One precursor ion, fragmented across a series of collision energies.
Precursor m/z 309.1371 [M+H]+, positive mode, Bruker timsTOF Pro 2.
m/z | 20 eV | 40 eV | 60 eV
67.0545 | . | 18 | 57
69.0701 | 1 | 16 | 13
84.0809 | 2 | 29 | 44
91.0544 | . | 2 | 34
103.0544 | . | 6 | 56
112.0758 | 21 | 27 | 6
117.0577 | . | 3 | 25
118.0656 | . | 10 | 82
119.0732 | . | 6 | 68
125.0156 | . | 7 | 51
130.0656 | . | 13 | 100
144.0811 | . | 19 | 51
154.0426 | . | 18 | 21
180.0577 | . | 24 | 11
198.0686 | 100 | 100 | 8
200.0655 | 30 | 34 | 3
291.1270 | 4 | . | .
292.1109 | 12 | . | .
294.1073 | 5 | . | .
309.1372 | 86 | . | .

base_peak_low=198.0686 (C10H13ClNO+); base_peak_high=130.0656 (C9H8N+)
Question: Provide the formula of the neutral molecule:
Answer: C16H21ClN2O2
Question: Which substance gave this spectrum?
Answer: 2-[2-(2-chlorophenyl)morpholine-4-carbonyl]cyclopentan-1-amine
Question: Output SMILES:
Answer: c1(C2CN(C(=O)C3CCCC3N)CCO2)ccccc1Cl
